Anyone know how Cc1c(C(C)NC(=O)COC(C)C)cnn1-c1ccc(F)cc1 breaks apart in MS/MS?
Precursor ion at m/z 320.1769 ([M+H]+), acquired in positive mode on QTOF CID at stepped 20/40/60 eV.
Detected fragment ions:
strong (>30%): 203.0993 [C12H12FN2+] 320.1774 [C17H23FN3O2+]
medium (5-30%): 95.0303 [C6H4F+] 136.0566 161.0637 177.0835 [C10H10FN2+]
weak (<5%): 176.0870 187.0678 [C11H8FN2+]
CCS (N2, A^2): 182.2
